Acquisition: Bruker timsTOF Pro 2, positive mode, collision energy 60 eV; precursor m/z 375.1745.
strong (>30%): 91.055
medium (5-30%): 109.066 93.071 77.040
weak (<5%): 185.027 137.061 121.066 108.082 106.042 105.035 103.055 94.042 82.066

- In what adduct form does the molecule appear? [M+H]+
- What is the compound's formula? C20H26N2O3S
- Report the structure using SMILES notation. COc1ccc(C)cc1S(=O)(=O)N1CCC(Nc2cccc(C)c2)CC1
